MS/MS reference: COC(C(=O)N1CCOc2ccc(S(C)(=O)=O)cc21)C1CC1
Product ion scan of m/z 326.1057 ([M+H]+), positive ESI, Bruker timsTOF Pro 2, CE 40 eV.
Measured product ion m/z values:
Product m/z	rel. int. [%]	assignment
135.0685	36	C8H9NO+
159.0682	29	C10H9NO+
172.0767	100	C11H10NO+
174.0561	83	C10H8NO2+
186.0560	20	C11H8NO2+
186.0923	63	C12H12NO+
187.0628	27
187.0995	35	C12H13NO+
200.0717	55	C12H10NO2+
212.0381	27	C9H10NO3S+
214.0876	51	C13H12NO2+
215.0943	31
